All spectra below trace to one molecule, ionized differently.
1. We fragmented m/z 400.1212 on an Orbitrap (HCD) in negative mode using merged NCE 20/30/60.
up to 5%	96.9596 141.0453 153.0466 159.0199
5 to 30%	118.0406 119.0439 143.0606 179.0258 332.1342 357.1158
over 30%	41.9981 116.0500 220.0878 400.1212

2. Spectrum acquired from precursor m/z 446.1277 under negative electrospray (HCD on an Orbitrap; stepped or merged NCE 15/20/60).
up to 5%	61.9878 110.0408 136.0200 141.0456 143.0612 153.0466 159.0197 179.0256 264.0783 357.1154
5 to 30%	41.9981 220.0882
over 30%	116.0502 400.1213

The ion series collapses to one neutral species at 401.1285 from 400.1212 as [M-H]-, 401.1295 from 446.1277 as [M+HCOO]-.
Question: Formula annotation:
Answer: C22H16FN5O2
Question: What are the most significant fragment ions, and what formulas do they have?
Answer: from the [M-H]- precursor, 357.1158 C21H14FN4O-, 220.0878 C14H10N3-, 179.0258 C8H4FN2O2-, 143.0606 C9H7N2-, 41.9981 CNO-
Question: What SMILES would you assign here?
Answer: NC(=O)c1cc(NC(=O)c2cn(-c3ccccc3)nc2-c2ccncc2)ccc1F
